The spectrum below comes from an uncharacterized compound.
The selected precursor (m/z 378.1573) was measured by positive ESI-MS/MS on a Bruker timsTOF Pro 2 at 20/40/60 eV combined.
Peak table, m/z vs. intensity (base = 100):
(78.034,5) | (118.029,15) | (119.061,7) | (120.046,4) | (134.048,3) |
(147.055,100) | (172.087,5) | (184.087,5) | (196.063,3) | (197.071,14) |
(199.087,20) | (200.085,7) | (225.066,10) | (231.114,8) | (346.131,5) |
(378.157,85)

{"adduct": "[M+H]+", "formula": "C20H19N5O3", "smiles": "n1ccccc1-c1noc(C2(OC)CCN(c3nccc4occc34)CC2)n1", "name": "2-[5-(1-{furo[3,2-c]pyridin-4-yl}-4-methoxypiperidin-4-yl)-1,2,4-oxadiazol-3-yl]pyridine"}
